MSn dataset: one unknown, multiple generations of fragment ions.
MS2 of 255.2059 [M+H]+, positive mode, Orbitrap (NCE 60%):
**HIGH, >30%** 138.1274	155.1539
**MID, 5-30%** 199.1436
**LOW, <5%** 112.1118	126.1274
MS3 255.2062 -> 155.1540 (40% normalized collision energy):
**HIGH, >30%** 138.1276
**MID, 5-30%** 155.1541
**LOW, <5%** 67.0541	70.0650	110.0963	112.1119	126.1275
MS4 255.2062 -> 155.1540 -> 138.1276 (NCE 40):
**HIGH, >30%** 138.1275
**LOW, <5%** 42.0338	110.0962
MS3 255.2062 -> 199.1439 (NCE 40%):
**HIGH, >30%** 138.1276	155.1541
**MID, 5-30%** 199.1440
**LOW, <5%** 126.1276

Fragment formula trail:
C14H27N2O2+ -(C5H8O2)-> C9H19N2+ -(H3N)-> C9H16N+
C14H27N2O2+ -(C4H8)-> C10H19N2O2+
FORMULA	C14H26N2O2
SMILES	CC(C)(C)OC(=O)N1CCC2(CCNCC2)CC1
